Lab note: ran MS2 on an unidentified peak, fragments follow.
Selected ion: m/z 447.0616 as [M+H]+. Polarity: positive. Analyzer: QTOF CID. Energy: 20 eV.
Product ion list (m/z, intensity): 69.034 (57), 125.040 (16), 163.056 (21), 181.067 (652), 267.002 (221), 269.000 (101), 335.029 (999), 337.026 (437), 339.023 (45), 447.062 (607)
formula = C18H20ClFN2O4S2
smiles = O=C(CCCOc1ccc(F)cc1)N1CCN(S(=O)(=O)c2ccc(Cl)s2)CC1
